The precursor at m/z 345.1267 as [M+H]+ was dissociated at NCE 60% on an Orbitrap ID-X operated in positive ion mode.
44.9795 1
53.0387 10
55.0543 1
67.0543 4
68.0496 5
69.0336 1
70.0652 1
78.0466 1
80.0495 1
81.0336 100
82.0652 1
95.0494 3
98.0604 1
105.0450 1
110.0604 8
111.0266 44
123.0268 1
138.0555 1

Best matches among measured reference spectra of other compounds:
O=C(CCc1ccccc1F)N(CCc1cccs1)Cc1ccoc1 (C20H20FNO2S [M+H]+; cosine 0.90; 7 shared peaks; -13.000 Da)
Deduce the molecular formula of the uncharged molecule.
C18H20N2O3S
Key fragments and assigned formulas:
111.0266 C6H7S+, 110.0604 C6H8NO+, 81.0336 C5H5O+, 68.0496 C4H6N+, 53.0387 C4H5+
Write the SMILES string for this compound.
Cc1noc(C)c1CC(=O)N(CCc1cccs1)Cc1ccoc1
